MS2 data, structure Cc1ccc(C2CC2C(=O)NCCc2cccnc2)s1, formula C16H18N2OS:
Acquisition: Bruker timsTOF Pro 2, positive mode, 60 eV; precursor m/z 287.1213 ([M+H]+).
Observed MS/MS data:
Small peaks (up to 5%): 92.0493 [C6H6N+], 97.0110 [C5H5S+], 122.0186 [C7H6S+], 131.0492, 150.0146 [C8H6OS+]
Mid-size peaks (5 to 30%): 77.0385 [C6H5+], 78.0342 [C5H4N+], 79.0541, 80.0505 [C5H6N+], 93.0578 [C6H7N+]
Big peaks (over 30%): 106.0655 [C7H8N+]
Collision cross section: 167.2
